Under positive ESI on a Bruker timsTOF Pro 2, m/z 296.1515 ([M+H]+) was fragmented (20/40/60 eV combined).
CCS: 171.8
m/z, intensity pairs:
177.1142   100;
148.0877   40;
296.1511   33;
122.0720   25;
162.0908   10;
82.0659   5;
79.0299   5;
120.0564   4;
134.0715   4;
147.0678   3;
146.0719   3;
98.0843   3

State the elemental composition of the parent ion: C16H18N5O+. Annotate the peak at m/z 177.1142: C9H13N4+. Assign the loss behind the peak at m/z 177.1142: C7H5NO. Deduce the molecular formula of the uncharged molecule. C16H17N5O. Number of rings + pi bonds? 11. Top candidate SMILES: c1ccc2oc(CN3CCN(c4cnccn4)CC3)nc2c1.
